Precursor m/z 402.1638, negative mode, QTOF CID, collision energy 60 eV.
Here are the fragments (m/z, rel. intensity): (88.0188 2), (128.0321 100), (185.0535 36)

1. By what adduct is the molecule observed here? [M-H]-
2. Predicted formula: C21H23F2N3O3
3. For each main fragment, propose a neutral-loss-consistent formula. 185.0535 C8H7F2N2O-; 128.0321 C6H4F2N-
4. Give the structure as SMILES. CC(C)(C)c1ccc(C(=O)NCC(=O)NCC(=O)Nc2ccc(F)c(F)c2)cc1
